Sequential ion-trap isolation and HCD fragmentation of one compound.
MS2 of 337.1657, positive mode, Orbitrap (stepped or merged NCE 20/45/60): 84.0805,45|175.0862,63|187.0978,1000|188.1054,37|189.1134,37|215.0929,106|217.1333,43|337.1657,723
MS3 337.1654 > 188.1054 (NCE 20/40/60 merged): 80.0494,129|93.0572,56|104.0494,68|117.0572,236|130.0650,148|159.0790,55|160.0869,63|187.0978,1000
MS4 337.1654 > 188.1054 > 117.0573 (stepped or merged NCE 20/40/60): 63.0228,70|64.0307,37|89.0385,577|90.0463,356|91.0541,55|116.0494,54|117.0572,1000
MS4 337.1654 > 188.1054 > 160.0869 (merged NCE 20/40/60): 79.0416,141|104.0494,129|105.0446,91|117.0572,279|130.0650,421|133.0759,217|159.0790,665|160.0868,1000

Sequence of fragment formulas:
C19H21N4O2+ -(C9H9O2)-> C10H12N4+ -(C2H5N3)-> C8H7N+
C19H21N4O2+ -(C9H9O2)-> C10H12N4+ -(CH2N)-> C9H10N3+
{"adduct": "[M+H]+", "formula": "C19H20N4O2", "smiles": "CCOc1ccccc1C(=O)NCc1cc(-c2ccncc2)nn1C"}
